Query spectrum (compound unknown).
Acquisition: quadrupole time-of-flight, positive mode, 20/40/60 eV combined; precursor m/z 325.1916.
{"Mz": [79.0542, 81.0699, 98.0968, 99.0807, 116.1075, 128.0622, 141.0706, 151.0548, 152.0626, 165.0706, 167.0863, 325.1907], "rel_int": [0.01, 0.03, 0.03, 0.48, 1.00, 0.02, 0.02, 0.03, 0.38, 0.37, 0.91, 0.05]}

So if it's [M+H]+, the molecule itself is 325.1916 - 1.0073 = 324.1843 Da.
27 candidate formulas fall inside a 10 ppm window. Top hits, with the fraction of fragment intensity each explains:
C11H26FN6O2P +1.3 ppm, 89%
C20H24N2O2 +1.7 ppm, 100%
C13H21FN8O +6.4 ppm, 60%
Fragments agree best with C20H24N2O2, which has 10 rings plus double bonds and a +1.7 ppm error.
My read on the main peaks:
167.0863 C13H11+, loss of C7H14N2O2
165.0706 C13H9+, loss of C7H16N2O2
116.1075 C6H14NO+, loss of C14H11NO
99.0807 C6H11O+, loss of C14H14N2O
81.0699 C6H9+, loss of C14H16N2O2
Candidate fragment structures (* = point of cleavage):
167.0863 *C(c1ccccc1)c1ccccc1
165.0706 *C(c1ccccc1)c1ccccc1
116.1075 *NC(C)C1CCCO1
99.0807 *C(C)C1CCCO1
With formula C20H24N2O2, the structure that explains the spectrum is CC(NC(=O)NC(c1ccccc1)c1ccccc1)C1CCCO1.
